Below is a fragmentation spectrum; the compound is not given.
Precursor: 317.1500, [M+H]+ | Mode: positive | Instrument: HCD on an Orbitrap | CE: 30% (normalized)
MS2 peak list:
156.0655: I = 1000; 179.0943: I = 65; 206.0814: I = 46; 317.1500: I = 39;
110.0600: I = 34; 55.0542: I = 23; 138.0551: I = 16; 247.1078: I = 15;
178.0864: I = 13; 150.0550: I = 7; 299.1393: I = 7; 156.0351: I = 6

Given [M+H]+, one obtains M = 317.1500 - 1.0073 = 316.1427 Da.
A 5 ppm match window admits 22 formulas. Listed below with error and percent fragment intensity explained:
C17H20N2O4 +1.3 ppm, 100%
C14H21FN2O5 -2.3 ppm, 94%
C11H21N6O3P +4.6 ppm, 99%
Of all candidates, C17H20N2O4 explains the product ions best (+1.3 ppm, RDBE 9).
Major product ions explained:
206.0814 C11H12NO3+, loss of C6H9NO
179.0943 C10H13NO2+, loss of C7H8NO2
110.0600 C6H8NO+, loss of C11H13NO3
Note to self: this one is CCCc1nc(C(=O)N2CC(C)Oc3ccc(OC)cc32)co1, C17H20N2O4.
